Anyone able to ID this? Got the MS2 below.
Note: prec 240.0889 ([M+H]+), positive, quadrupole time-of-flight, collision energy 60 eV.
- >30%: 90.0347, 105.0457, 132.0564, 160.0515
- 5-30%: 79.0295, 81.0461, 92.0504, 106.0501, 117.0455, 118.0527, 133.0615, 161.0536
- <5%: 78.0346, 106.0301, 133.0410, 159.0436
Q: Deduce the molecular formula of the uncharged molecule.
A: C12H9N5O
Q: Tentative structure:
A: O=C(Nc1nc2ccccc2[nH]1)c1ccncn1
